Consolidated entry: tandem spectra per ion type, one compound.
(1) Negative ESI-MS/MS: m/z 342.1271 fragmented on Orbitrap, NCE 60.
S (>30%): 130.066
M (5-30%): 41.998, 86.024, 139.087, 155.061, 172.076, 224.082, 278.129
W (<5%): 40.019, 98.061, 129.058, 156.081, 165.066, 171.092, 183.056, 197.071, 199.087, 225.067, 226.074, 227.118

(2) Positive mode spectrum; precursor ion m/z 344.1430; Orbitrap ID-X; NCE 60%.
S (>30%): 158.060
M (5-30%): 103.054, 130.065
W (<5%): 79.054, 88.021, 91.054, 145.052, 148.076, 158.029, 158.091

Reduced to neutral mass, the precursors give 343.1344 from 342.1271 as [M-H]-; 343.1357 from 344.1430 as [M+H]+.
1. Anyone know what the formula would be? C18H21N3O2S
2. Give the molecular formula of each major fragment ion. from the [M-H]- precursor, 278.129 C17H16N3O-, 155.061 C10H7N2-, 139.087 C7H11N2O-, 130.066 C9H8N-, 41.998 CNO-
3. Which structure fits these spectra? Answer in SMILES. Cc1cccc2cc(C(=O)N3CSCC3C(=O)NCC3CC3)[nH]c12
